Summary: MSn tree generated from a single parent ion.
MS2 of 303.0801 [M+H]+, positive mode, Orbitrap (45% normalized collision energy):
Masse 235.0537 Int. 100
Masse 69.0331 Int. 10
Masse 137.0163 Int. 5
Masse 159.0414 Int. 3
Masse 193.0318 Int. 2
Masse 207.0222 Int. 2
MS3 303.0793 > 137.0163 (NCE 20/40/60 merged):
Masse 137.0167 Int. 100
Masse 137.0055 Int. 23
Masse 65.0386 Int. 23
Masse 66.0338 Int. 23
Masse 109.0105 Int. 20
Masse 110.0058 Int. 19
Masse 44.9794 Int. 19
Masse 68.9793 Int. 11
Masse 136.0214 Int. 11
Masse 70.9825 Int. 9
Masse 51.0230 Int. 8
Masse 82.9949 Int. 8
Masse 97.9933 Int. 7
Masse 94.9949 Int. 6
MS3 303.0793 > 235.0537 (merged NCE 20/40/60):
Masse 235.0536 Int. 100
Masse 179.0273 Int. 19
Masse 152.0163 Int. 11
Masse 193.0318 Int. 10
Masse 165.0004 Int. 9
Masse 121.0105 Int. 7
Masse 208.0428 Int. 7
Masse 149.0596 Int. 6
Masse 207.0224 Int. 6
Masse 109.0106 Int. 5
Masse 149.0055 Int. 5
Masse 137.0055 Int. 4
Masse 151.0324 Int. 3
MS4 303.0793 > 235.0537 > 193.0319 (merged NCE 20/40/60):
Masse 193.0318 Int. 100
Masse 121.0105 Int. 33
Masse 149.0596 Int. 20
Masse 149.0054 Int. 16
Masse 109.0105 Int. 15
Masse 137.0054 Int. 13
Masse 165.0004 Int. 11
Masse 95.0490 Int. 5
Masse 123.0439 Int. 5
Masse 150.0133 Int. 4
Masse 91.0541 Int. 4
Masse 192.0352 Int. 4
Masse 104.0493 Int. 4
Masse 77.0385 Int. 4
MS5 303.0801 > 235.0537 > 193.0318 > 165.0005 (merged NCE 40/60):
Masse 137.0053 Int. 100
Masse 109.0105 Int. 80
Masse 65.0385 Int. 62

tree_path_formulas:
C15H15N2O3S+ -(C9H10O3)-> C6H5N2S+
C15H15N2O3S+ -(C4H4O)-> C11H11N2O2S+ -(CH2N2)-> C10H9O2S+ -(C2H4)-> C8H5O2S+
{"formula": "C15H14N2O3S", "smiles": "O=C(Nc1nc(-c2ccc3c(c2)OCCO3)cs1)C1CC1", "name": "N-[4-(2,3-dihydro-1,4-benzodioxin-6-yl)-1,3-thiazol-2-yl]cyclopropanecarboxamide"}
